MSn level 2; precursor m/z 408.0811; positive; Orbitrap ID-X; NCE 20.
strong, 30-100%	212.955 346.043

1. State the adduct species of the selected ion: [M+H]+
2. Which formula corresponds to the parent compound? C19H22BrNO4
3. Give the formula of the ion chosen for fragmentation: C19H23BrNO4+
4. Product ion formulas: 346.043 C17H17BrNO2+; 212.955 C8H6BrO2+
5. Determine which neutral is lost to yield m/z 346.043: C2H6O2
6. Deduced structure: COc1ccc(Br)c(C(=O)NCC(OCCO)c2ccc(C)cc2)c1
